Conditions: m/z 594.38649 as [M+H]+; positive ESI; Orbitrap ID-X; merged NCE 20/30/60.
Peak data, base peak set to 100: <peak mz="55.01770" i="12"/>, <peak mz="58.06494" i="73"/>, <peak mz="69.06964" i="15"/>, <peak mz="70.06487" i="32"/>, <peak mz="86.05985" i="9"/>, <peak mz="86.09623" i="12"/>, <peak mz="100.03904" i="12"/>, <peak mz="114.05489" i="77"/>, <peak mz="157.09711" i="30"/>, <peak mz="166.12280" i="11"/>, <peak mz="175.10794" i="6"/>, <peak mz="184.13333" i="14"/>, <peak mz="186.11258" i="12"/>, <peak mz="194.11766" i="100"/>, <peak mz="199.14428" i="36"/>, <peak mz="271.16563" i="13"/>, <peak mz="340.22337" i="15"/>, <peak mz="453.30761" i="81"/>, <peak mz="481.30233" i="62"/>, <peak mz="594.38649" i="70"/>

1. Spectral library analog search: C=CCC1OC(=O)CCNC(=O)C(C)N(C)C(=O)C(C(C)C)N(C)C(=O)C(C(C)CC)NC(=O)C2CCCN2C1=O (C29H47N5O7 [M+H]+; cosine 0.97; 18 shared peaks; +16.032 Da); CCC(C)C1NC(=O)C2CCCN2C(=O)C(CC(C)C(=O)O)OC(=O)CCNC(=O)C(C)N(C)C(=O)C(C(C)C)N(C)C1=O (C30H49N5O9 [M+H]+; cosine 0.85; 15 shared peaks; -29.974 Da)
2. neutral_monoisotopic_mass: 593.3788
3. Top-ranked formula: C30H51N5O7
4. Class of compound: Organic acids and derivatives > Peptidomimetics > Depsipeptides
5. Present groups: lactone; lactam; pyrrolidine
6. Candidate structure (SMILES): CCC(C)C1NC(=O)C2CCCN2C(=O)C(CC(C)C)OC(=O)CCNC(=O)C(C)N(C)C(=O)C(C(C)C)N(C)C1=O
7. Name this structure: Destruxin B
8. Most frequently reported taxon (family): Clavicipitaceae
